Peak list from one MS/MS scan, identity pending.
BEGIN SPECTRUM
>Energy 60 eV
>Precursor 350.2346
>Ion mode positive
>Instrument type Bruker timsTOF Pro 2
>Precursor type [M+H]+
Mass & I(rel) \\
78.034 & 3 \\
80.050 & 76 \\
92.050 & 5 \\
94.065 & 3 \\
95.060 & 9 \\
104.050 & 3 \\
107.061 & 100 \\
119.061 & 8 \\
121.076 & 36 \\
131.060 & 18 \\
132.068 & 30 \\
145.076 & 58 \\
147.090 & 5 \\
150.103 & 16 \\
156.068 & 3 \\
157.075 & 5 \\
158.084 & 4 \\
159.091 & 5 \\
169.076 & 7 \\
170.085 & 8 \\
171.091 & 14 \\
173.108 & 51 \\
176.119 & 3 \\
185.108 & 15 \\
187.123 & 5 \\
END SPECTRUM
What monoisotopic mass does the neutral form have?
349.2266
Which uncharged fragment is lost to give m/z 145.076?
C12H19N3
Molecular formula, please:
C21H27N5
Predicted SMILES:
CC(C)n1c(C2CCCN(Cc3ccnc(N)c3)C2)nc2ccccc21
